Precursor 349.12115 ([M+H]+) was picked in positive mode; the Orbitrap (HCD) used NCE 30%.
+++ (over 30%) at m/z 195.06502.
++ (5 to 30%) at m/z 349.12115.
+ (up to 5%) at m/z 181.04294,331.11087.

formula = C17H20N2O4S
precursor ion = C17H21N2O4S+
fragments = 195.06502 C10H11O4+
groups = amide, methoxy, benzene ring, thiazole
smiles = COc1cc(C(=O)Nc2nc3c(s2)CCCC3)cc(OC)c1OC
